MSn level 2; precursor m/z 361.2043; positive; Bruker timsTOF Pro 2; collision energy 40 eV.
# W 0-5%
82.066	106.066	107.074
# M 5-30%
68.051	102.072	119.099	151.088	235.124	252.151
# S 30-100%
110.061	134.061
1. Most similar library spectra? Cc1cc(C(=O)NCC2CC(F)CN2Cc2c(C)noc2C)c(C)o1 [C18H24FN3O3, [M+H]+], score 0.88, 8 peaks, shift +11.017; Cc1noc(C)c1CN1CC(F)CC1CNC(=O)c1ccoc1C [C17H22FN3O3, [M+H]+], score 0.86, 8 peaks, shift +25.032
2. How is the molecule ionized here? [M+H]+
3. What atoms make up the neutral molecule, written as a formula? C19H25FN4O2
4. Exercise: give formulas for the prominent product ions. 252.151 C13H19FN3O+, 119.099 C5H12FN2+, 102.072 C5H9FN+
5. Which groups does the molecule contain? amide, tertiary amine, pyridine, pyrrolidine
6. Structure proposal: Cc1onc(C)c1CN1CC(F)CC1CNC(=O)Cc1ccc(C)nc1
